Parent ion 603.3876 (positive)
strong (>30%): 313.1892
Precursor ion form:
[2M+Na]+
Monoisotopic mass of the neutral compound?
290.1994
Anyone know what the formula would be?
C17H26N2O2
Annotate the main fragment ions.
313.1892 C17H26N2NaO2+
Instrument:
Bruker timsTOF Pro 2
Collision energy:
stepped 20/40/60 eV
CCS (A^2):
249.4
